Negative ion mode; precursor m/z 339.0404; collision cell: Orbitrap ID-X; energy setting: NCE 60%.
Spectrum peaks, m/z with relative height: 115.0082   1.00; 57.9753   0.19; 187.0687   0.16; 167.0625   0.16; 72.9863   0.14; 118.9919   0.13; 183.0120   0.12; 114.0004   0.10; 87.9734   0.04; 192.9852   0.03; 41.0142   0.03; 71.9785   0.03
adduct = [M-H]-
candidate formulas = C10H14F2N4O3S2 (+0.4 ppm), C14H17N2O2PS2 (+2.3 ppm), C12H10ClFN6O3 (-3.0 ppm), C9H9F4N6O2P (+4.7 ppm), C15H11F3N2O2S (-4.9 ppm); 67 CHNOPSFCl formulas within 5 ppm
formula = C10H14F2N4O3S2
smiles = CS(=O)(=O)Nc1nnc(NC(=O)C2CCCC(F)(F)C2)s1
name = 3,3-difluoro-N-(5-methanesulfonamido-1,3,4-thiadiazol-2-yl)cyclohexane-1-carboxamide
